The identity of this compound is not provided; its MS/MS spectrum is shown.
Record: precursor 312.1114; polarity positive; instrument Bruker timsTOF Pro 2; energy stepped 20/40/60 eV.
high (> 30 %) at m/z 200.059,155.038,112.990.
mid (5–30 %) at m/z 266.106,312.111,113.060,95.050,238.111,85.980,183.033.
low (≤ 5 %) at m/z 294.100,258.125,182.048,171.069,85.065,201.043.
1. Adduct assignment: [M+H]+
2. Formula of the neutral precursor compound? C14H18ClN3O3
3. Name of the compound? 2-{[5-chloro-2-(propan-2-yl)pyrimidin-4-yl]formamido}-2-cyclopropylpropanoic acid
4. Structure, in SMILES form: CC(C)c1ncc(Cl)c(C(=O)NC(C)(C(=O)O)C2CC2)n1
